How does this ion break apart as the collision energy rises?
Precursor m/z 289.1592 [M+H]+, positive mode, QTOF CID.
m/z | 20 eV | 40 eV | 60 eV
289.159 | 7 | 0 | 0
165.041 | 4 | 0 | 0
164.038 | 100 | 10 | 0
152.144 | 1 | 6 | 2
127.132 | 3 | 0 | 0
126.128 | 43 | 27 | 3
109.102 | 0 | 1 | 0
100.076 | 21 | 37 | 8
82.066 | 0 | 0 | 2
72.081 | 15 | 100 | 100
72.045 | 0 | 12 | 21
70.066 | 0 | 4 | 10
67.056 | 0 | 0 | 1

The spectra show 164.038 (C5H10NO3S+) as the strongest signal at low energy, with 72.081 (C4H10N+) taking its place at high energy.
1. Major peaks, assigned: 164.038 C5H10NO3S+; 126.128 C8H16N+; 100.076 C5H10NO+; 72.081 C4H10N+; 72.045 C3H6NO+; 70.066 C4H8N+
2. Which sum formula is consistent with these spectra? C13H24N2O3S
3. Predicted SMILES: CC(C(=O)N(C)C)S(=O)(=O)N1CCC(CC2CC2)C1
